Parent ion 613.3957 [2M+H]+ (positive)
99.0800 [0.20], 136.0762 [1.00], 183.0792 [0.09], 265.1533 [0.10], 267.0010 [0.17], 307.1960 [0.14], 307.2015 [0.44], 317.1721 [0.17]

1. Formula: C17H26N2O3
2. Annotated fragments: 307.2015 C17H27N2O3+, 265.1533 C14H21N2O3+, 136.0762 C8H10NO+, 99.0800 C6H11O+
3. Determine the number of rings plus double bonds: 6
4. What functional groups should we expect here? amide; morpholine
5. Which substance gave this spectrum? 7-ethyl-9-[2-(propan-2-yl)-1H-pyrrole-3-carbonyl]-2,6-dioxa-9-azaspiro[4.5]decane
6. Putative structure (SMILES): C(C)C1CN(C(=O)c2cc[nH]c2C(C)C)CC2(CCOC2)O1
7. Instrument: Bruker timsTOF Pro 2
8. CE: 60 eV
9. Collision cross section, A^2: 237.1
